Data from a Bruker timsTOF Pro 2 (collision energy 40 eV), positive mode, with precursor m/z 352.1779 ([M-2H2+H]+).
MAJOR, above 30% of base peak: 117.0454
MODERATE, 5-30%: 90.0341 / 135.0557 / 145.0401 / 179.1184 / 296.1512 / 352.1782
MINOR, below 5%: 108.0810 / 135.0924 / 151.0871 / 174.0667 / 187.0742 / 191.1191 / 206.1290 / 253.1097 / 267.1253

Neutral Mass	355.2008
Formula	C19H25N5O2
Smiles	COCc1n[nH]c(C2CN(C(=O)Cc3ccc(C)nc3)CC2C2CC2)n1
